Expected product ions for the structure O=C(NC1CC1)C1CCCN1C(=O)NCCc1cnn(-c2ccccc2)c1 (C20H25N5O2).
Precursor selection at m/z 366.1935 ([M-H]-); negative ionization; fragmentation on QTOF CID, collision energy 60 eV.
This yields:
BEGIN PEAKS
82.0300,0.04 <C4H4NO->
84.0451,0.02 <C4H6NO->
96.0454,0.03 <C5H6NO->
98.0604,0.10 <C5H8NO->
107.0606,0.04 <C6H7N2->
110.0608,0.08 <C6H8NO->
123.0566,0.04 <C6H7N2O->
125.0716,0.39 <C6H9N2O->
135.0922,0.09 <C8H11N2->
151.0874,0.41 <C8H11N2O->
153.1029,1.00 <C8H13N2O->
END PEAKS
Collision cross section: 189.3
